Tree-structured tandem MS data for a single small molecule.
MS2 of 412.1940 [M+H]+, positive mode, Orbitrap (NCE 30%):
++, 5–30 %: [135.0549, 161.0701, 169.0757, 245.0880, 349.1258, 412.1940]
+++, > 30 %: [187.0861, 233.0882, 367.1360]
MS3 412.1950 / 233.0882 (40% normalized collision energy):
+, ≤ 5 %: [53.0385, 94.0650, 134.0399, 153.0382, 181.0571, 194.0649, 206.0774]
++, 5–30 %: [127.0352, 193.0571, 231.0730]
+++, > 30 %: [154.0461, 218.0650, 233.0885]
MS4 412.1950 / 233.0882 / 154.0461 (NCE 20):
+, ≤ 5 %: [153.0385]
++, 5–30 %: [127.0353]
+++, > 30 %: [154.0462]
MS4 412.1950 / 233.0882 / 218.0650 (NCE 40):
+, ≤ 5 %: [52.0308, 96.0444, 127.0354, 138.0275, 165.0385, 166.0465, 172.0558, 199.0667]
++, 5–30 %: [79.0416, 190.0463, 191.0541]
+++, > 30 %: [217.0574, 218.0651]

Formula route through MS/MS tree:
C22H24F2N5O+, minus C9H13N3O gives C13H11F2N2+, minus CH3 gives C12H8F2N2+
FORMULA	C22H23F2N5O
SMILES	CN(C)C(=O)c1cccnc1N1CCC(c2ncc(-c3ccc(F)c(F)c3)[nH]2)CC1
